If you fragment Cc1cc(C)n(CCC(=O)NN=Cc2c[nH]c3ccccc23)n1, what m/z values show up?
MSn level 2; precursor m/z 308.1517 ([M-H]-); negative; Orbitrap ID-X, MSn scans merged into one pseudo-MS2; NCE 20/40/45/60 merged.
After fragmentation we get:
308.1518 : 39,
212.0828 : 16,
143.0614 : 31,
141.0457 : 100,
116.0506 : 13,
95.0613 : 16,
65.0145 : 15,
64.0066 : 3,
41.9982 : 5
